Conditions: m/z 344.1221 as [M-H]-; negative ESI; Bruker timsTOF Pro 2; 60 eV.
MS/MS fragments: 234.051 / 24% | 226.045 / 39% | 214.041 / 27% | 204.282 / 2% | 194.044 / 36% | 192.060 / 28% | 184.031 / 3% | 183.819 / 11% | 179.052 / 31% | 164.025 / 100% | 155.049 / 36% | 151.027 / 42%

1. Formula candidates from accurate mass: C18H17F2N3O2 (+1.4 ppm), C18H20FN3OS (-5.0 ppm), C13H26ClFNO4P (+6.3 ppm); 67 CHNOPSFCl formulas within 10 ppm
2. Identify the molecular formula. C18H17F2N3O2
3. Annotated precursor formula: C18H16F2N3O2-
4. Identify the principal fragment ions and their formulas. 194.044 C10H6F2NO-; 184.031 C10H3FN3-; 164.025 C10H2N3-
5. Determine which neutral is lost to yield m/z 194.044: C8H10N2O
6. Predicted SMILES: C1C2CCC(O2)C1CNc1c(C#N)cnc2ccc(OC(F)F)cc12
